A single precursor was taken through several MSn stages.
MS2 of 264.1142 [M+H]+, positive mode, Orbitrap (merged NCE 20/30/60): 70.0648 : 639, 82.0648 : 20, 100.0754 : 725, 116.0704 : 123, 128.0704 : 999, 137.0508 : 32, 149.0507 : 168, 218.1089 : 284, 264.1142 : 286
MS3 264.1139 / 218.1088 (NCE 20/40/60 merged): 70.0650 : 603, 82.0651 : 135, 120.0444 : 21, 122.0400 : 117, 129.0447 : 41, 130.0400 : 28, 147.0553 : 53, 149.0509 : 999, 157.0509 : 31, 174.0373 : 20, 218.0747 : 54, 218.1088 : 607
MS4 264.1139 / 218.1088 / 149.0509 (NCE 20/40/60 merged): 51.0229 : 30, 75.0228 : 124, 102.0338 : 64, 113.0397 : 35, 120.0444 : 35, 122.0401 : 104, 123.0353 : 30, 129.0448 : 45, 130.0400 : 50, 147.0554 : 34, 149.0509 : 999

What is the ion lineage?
C13H15FN3O2+, minus CH2O2 gives C12H13FN3+, minus C4H7N gives C8H6FN2+
Neutral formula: C13H14FN3O2. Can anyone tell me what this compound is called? (2R)-1-[(4-fluoro-1H-1,3-benzodiazol-2-yl)methyl]pyrrolidine-2-carboxylic acid. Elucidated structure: O=C(O)C1CCCN1Cc1nc2c(F)cccc2[nH]1.
